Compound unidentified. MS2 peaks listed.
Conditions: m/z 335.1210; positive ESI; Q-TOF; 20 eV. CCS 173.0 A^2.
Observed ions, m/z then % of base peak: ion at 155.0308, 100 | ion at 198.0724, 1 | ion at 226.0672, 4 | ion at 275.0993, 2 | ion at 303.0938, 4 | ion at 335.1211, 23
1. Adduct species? [M+H]+
2. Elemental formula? C17H16F2N2O3
3. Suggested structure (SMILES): COC(=O)CN(C(=O)c1cc(C)c(F)cc1F)c1cccc(C)n1
